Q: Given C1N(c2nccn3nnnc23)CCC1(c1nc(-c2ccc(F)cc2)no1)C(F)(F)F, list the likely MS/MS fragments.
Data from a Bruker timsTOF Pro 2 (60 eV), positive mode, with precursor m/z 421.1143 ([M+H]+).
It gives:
* 189.058|100
* 135.039|38 [C4H3N6+]
* 121.052|29
* 95.030|28
* 169.052|19
* 94.041|17
* 134.060|14
* 162.047|13
* 163.033|13
* 89.020|13 [C4H3F2+]
* 190.056|12
* 109.028|11 [C4H4F3+]
* 142.041|10
* 210.051|7
* 137.022|7
* 185.033|6
